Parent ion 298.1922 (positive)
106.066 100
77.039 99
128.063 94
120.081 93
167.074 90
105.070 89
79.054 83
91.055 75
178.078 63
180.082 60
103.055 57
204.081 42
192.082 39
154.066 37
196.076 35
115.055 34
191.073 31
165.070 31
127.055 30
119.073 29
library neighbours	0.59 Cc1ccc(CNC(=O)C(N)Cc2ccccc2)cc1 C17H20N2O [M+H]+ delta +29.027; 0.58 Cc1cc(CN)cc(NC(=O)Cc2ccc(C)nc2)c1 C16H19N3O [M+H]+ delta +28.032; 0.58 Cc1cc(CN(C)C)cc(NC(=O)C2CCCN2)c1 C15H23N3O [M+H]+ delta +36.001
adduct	[M+H]+
candidate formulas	C15H24FN3O2 (-1.1 ppm), C10H25ClFN7 (+1.8 ppm), C18H23N3O (+2.7 ppm); 14 CHNOPSFCl formulas within 10 ppm
formula	C18H23N3O
fragments	120.081 C8H10N+, 106.066 C7H8N+, 77.039 C6H5+
diagnostic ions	91.055 = benzyl/tropylium, 77.039 = phenyl
smiles	CN(C)Cc1cccc(CNC(=O)c2[nH]ccc2C2CC2)c1
instrument	Bruker timsTOF Pro 2
collision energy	60 eV
ccs	171.2
